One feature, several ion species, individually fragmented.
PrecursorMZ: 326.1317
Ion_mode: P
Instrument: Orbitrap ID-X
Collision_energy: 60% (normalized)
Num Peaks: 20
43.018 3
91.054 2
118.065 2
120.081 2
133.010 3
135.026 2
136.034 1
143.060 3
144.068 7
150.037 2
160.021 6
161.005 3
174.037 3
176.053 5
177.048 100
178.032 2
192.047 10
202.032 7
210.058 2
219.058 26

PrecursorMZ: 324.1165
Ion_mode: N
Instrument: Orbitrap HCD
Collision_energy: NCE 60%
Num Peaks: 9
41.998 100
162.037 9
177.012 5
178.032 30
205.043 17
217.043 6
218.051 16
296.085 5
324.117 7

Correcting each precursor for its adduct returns 325.1244 from 326.1317 as [M+H]+, 325.1238 from 324.1165 as [M-H]-.
Question: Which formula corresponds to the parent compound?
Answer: C18H19N3OS
Question: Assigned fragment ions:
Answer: from the [M+H]+ precursor, 219.058 C11H11N2OS+; 202.032 C11H8NOS+; 177.048 C9H9N2S+
Question: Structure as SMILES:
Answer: Cc1ccc(NCc2nc3sc4c(c3c(=O)[nH]2)CCCC4)cc1
